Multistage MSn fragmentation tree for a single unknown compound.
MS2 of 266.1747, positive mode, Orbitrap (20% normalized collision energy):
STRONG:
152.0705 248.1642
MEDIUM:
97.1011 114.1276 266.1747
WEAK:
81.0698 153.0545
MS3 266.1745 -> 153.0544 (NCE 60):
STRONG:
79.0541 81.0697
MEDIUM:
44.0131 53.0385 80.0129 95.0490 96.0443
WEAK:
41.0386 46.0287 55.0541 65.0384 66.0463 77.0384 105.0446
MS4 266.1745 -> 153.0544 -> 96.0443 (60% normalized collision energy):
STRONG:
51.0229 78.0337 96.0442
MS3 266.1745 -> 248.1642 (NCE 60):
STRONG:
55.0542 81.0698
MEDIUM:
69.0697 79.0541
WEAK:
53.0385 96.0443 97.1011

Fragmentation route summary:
C15H24NO3+ -(C7H15N)-> C8H9O3+
C15H24NO3+ -(H2O)-> C15H22NO2+
Adduct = [M+H]+
Formula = C15H23NO3
Smiles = CC1CCC(NC(=O)C2CC=CCC2C(=O)O)CC1
